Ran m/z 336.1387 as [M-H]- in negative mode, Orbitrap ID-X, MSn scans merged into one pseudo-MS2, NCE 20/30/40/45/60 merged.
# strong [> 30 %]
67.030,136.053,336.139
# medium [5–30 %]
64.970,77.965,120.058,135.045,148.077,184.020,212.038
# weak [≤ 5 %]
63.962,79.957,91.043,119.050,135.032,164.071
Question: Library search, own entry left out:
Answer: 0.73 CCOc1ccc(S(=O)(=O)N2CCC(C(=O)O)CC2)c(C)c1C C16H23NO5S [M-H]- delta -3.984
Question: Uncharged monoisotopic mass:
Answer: 337.1460
Question: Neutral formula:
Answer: C16H23N3O3S
Question: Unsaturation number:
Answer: 7
Question: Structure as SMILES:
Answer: CCOc1ccc(S(=O)(=O)NCCCn2ccnc2)c(C)c1C
Question: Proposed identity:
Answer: 4-ethoxy-N-[3-(1H-imidazol-1-yl)propyl]-2,3-dimethylbenzene-1-sulfonamide
